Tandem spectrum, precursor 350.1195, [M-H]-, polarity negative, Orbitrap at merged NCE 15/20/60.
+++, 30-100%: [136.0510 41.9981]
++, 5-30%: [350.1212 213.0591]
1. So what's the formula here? C16H19ClFN5O
2. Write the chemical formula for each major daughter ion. 136.0510 C6H6N3O-; 41.9981 CNO-
3. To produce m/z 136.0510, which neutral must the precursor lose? C10H12ClFN2
4. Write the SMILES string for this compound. Cc1cc(CNC(=O)N2CCN(c3ccc(F)cc3Cl)CC2)n[nH]1
5. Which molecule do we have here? 4-(2-chloro-4-fluorophenyl)-N-[(3-methyl-1H-pyrazol-5-yl)methyl]piperazine-1-carboxamide
